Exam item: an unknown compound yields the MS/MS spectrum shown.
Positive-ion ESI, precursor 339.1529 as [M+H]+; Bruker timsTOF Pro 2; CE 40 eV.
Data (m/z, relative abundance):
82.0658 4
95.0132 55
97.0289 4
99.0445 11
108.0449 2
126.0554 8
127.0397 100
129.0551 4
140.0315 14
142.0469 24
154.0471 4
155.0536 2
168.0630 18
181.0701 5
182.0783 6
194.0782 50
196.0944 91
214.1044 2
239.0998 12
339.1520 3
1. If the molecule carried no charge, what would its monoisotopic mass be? 338.1442
2. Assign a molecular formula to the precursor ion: C17H21F2N2O3+
3. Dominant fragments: 239.0998 C12H13F2N2O+; 196.0944 C11H12F2N+; 194.0782 C11H10F2N+; 168.0630 C9H8F2N+; 142.0469 C7H6F2N+; 140.0315 C7H4F2N+; 127.0397 C6H7O3+; 95.0132 C5H3O2+
4. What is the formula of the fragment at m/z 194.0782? C11H10F2N+
5. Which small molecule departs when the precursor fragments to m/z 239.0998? C5H8O2
6. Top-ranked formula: C17H20F2N2O3
7. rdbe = 8
8. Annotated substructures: ester, amide, methoxy, aniline nitrogen, benzene ring, pyrrolidine, aryl fluoride
9. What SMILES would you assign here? COC(=O)C1(C(=O)NCC2CCN(c3ccc(F)c(F)c3)C2)CC1
